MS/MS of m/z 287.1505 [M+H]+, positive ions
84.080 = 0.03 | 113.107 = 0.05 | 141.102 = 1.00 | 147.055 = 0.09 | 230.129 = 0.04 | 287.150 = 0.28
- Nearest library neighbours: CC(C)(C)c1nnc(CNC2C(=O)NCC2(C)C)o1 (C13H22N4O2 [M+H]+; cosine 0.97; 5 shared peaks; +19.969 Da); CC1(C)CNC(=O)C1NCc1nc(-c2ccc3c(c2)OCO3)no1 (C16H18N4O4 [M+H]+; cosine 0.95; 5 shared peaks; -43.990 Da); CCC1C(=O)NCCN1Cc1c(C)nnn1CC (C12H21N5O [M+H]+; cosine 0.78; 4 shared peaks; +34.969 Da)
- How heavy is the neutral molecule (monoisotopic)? 286.1430
- Candidate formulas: C7H20ClFN8O (-0.1 ppm), C15H18N4O2 (+0.9 ppm), C12H19FN4O3 (-3.1 ppm); 11 CHNOPSFCl formulas within 5 ppm
- State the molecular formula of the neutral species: C15H18N4O2
- In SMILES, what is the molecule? CC1(C)CNC(=O)C1NCc1nnc(-c2ccccc2)o1
- MS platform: Orbitrap ID-X
- Energy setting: 20% (normalized)
